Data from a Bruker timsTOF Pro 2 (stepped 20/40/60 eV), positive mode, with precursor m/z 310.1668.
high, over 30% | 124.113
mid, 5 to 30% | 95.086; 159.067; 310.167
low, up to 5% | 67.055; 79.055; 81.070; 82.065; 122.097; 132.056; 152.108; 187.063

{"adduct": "[M+H]+", "precursor_ion": "C17H20N5O+", "fragments": "159.067 C8H7N4+, 132.056 C7H6N3+, 124.113 C8H14N+, 122.097 C8H12N+, 95.086 C7H11+, 82.065 C5H8N+, 67.055 C5H7+", "formula": "C17H19N5O", "rdbe": "11", "groups": "secondary amine; pyridine; pyrrolidine; imidazole", "smiles": "c1cn2cncc2cc1-c1noc(C23CCCCC2NCC3)n1"}
